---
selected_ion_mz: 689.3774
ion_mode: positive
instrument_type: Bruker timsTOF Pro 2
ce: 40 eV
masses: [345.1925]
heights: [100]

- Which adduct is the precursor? [2M+H]+
- What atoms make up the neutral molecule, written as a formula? C18H24N4O3
